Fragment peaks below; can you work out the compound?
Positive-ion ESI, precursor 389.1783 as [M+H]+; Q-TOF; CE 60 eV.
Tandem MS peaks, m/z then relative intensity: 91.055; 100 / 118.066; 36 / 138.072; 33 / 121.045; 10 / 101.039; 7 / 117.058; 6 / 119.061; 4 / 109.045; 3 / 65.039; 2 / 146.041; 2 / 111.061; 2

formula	C23H21FN4O
smiles	O=C(NCc1ccccc1)NC(Cn1cnc2ccccc21)c1ccc(F)cc1
